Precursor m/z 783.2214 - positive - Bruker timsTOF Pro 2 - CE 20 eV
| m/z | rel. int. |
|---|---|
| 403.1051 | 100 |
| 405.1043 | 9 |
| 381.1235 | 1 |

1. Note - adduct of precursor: [2M+Na]+
2. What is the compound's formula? C16H20N4O5S
